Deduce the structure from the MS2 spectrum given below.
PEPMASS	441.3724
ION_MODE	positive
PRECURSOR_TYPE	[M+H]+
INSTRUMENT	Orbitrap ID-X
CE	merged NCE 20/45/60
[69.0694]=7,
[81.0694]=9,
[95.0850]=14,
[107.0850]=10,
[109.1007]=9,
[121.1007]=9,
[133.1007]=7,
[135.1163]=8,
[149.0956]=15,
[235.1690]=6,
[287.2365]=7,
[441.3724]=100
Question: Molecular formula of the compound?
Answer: C30H48O2
Question: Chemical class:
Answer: Prenol lipids
Question: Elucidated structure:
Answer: CC1CCC2(C)CCC3(C)C(=CC(=O)C4C5(C)CCC(O)C(C)(C)C5CCC43C)C2C1C
Question: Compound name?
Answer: neoilexonol
